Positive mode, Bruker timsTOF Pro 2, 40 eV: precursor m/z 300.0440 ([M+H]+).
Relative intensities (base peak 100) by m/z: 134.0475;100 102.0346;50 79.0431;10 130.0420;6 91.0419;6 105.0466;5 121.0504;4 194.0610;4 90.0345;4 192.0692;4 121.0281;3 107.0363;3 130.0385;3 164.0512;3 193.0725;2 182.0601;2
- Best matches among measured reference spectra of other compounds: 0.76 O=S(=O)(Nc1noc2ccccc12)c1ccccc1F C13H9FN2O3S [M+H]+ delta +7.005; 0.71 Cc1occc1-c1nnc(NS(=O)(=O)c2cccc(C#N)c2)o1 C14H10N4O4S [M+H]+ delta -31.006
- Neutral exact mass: 299.0365
- So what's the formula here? C14H9N3O3S
- What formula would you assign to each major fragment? 134.0475 C7H6N2O+, 102.0346 C7H4N+, 91.0419 C6H5N+, 90.0345 C6H4N+
- Rings/DBs: 12
- Which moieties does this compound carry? nitrile, sulfonamide, benzene ring
- Annotated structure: N#Cc1cccc(S(=O)(=O)Nc2noc3ccccc23)c1
